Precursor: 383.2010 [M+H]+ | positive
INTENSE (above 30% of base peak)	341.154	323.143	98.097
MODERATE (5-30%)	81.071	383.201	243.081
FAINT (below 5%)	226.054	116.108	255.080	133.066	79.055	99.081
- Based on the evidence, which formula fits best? C19H30N2O4S
- Which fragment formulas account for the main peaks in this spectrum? 341.154 C16H25N2O4S+; 323.143 C16H23N2O3S+; 226.054 C10H12NO3S+; 116.108 C6H14NO+; 98.097 C6H12N+; 81.071 C6H9+
- What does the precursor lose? C3H6 (propene) to 341.154
- Top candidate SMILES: CNS(=O)(=O)c1ccc(CCC(=O)NC2CC(OC(C)C)C2(C)C)cc1
- Which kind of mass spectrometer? Bruker timsTOF Pro 2
- Collision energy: 20 eV
- Collision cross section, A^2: 189.2
